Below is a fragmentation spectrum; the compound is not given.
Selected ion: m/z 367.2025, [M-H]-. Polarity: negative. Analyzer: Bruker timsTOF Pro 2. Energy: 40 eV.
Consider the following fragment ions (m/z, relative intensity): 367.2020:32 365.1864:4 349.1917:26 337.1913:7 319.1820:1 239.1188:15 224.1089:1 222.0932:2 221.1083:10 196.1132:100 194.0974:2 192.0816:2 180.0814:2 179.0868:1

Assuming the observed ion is [M-H]-, M is 367.2025 + 1.0073 = 368.2098 Da.
We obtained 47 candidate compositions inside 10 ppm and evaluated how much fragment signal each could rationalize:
C22H28N2O3 -0.6 ppm, 97%
C13H30FN6O3P -0.9 ppm, 96%
C15H34ClN4O2P -2.8 ppm, 78%
C18H24N8O +6.7 ppm, 76%
Candidate C22H28N2O3 preferred (-0.6 ppm, RDBE 10); candidates such as C13H30FN6O3P achieve the same coverage only with more heteroatom kinds.
Peak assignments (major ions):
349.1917 C22H25N2O2-, loss of water (H2O)
337.1913 C21H25N2O2-, loss of formaldehyde (CH2O)
239.1188 C15H15N2O-, loss of C7H12O2
221.1083 C15H13N2-, loss of C7H14O3
196.1132 C14H14N-, loss of C8H13NO3
Fragment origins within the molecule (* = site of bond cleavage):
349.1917 *CCC1(CNC(=O)c2ccccc2Nc2cccc(C)c2C)CCOC1
337.1913 *CC1(CNC(=O)c2ccccc2Nc2cccc(C)c2C)CCOC1
239.1188 *NC(=O)c1ccccc1Nc1cccc(C)c1C
196.1132 *c1ccccc1Nc1cccc(C)c1C
Correct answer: Cc1cccc(Nc2ccccc2C(=O)NCC2(CCO)CCOC2)c1C with formula C22H28N2O3
